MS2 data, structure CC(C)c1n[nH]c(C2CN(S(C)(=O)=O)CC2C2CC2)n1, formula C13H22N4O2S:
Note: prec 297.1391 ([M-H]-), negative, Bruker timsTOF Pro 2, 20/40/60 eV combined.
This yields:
{297.1388, 0.53} C13H21N4O2S-
{219.1615, 1.00} C12H19N4-
{203.1301, 0.02} C11H15N4-
{176.1194, 0.30} C10H14N3-
{174.1038, 0.07} C10H12N3-
{161.0963, 0.02}
{160.0883, 0.11} C9H10N3-
{123.0798, 0.02}
